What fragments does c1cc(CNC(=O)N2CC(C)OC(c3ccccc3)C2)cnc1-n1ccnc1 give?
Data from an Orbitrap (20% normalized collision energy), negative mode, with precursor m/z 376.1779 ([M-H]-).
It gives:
data = {
    119.050: (0.16, "C8H7O-"),
    132.081: (0.25, "C9H10N-"),
    171.067: (0.08, "C9H7N4-"),
    176.107: (0.94, "C11H14NO-"),
    199.062: (1.00, "C10H7N4O-"),
    256.120: (0.11, "C13H14N5O-"),
    376.177: (0.25, "C21H22N5O2-")
}
